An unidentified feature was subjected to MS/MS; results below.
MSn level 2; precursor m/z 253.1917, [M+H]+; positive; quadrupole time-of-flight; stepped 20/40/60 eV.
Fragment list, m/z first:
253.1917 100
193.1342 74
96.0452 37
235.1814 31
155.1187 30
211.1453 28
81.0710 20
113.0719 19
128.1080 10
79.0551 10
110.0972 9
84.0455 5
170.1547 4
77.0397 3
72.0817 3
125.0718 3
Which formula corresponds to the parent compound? C14H24N2O2. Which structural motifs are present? alcohol, tertiary amine. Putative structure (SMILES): Cc1cc(CN(C(C)C)C2CCCCC2O)on1.
